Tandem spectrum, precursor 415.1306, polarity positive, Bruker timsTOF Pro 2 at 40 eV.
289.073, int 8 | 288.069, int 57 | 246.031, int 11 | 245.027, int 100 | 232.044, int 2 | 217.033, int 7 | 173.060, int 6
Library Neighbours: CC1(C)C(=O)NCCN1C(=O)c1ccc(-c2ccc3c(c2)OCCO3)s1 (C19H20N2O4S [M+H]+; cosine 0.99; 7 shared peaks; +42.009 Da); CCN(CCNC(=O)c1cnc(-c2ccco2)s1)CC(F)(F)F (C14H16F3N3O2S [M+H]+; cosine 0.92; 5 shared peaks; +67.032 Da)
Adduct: [M+H]+
Formula: C19H21F3N2O3S
Precursor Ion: C19H22F3N2O3S+
Fragments: 288.069 C15H14NO3S+; 245.027 C13H9O3S+
Rdbe: 9
Groups: amide, tertiary amine, benzene ring, thiophene, trifluoromethyl
Smiles: CCN(CCNC(=O)c1ccc(-c2ccc3c(c2)OCCO3)s1)CC(F)(F)F
